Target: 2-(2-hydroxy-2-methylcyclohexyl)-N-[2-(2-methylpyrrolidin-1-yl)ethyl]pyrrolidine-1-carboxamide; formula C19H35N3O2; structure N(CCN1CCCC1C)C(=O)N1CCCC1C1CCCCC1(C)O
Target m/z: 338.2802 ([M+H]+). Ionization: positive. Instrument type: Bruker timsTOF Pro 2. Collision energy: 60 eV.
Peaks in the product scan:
mz = [69.0697, 70.0289, 70.0652, 79.0543, 81.0697, 87.0552, 93.0702, 95.0858, 96.0445, 99.0554, 112.1121, 114.0550, 139.0872, 155.1185, 166.1230]
rel_int = [5, 4, 19, 2, 2, 10, 2, 2, 2, 100, 12, 3, 21, 34, 2]
annotation = ["C5H9+", "C3H4NO+", "C4H8N+", "C6H7+", "C6H9+", "C3H7N2O+", "C7H9+", "C7H11+", "C5H6NO+", "C4H7N2O+", "C7H14N+", "", "C7H11N2O+", "C8H15N2O+", "C10H16NO+"]
CCS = 184.1
